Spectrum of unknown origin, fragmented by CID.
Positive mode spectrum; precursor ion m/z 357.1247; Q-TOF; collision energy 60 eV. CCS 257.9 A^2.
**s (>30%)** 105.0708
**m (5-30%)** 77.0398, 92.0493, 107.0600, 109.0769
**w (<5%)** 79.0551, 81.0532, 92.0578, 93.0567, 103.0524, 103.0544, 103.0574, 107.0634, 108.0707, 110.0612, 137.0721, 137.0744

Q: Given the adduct [M+Na]+, what is the neutral mass? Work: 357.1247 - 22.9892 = 334.1355 Da.
Exam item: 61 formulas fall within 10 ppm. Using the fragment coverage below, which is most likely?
C10H22N8OS2 -1.0 ppm, 100%
C17H22N2O3S +1.1 ppm, 100%
C14H23FN2O4S -2.3 ppm, 100%
C15H19FN6S -6.3 ppm, 100%
Coverage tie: C17H22N2O3S and C10H22N8OS2. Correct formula C17H22N2O3S, mass error +1.1 ppm, RDBE 8.
Fragment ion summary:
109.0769 C6H9N2+, loss of C11H13NaO3S
107.0600 C6H7N2+, loss of C11H15NaO3S
105.0708 C8H9+, loss of C9H13N2NaO3S
92.0493 C6H6N+, loss of C11H16NNaO3S
77.0398 C6H5+, loss of C11H17N2NaO3S; phenyl
Fragment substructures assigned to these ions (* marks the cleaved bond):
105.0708 *C(C)c1ccccc1
77.0398 *c1ccccc1
Record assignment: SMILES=CCS(=O)(=O)Nc1ccc(NC(C)c2ccccc2)cc1OC; formula=C17H22N2O3S
